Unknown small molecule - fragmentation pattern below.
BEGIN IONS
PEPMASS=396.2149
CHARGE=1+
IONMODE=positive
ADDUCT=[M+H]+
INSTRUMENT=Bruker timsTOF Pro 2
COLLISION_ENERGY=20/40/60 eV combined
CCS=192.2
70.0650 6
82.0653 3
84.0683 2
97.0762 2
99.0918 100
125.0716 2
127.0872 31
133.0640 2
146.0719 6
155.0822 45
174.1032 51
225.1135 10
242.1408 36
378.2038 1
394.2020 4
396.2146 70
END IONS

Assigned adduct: [M+H]+. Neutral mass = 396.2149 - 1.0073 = 395.2076 Da.
We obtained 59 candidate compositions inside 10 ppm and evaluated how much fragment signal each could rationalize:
C17H34FN3O2S2 -0.1 ppm, 99%
C20H25N7O2 +1.6 ppm, 100%
C16H30FN3O7 +2.1 ppm, 99%
C19H29N3O6 +5.0 ppm, 100%
C17H31F2N3O3S +5.6 ppm, 98%
NOTE: C20H25N7O2 and C19H29N3O6 tie on coverage -> reporting C20H25N7O2 (+1.6 ppm, RDBE 12)
Here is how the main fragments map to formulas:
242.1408 C13H16N5+, loss of C7H10N2O2
225.1135 C13H13N4+, loss of C7H13N3O2
174.1032 C10H12N3+, loss of C10H14N4O2
155.0822 C7H11N2O2+, loss of C13H15N5
127.0872 C6H11N2O+, loss of C14H15N5O
99.0918 C5H11N2+, loss of C15H15N5O2
70.0650 C4H8N+, loss of C16H18N6O2
ID: CC(C(=O)Nc1nc2ccccc2n1CCCn1ccnc1)N1CCNCC1=O  FORMULA: C20H25N7O2
